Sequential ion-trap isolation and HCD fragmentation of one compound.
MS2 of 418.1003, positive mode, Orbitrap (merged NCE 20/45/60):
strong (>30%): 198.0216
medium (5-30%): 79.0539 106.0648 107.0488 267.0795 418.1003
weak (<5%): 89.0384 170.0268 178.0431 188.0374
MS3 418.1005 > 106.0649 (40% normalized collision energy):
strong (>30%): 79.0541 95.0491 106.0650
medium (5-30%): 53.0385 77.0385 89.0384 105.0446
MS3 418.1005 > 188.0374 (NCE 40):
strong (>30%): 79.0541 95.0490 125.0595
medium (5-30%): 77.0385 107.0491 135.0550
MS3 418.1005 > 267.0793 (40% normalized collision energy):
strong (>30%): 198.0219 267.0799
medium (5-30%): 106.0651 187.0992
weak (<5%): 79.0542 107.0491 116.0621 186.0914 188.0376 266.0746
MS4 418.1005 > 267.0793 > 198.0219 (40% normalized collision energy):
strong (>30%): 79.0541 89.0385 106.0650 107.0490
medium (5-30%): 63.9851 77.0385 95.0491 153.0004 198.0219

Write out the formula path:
C18H20N5O3S2+ -(C11H12N4O3S2)-> C7H8N+
C18H20N5O3S2+ -(C6H5N3S)-> C12H15N2O3S+ -(C4H7N)-> C8H8NO3S+
adduct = [M+H]+
formula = C18H19N5O3S2
smiles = Cc1ccc(S(N)(=O)=O)cc1C(=O)N1CCN(c2ncnc3sccc23)CC1
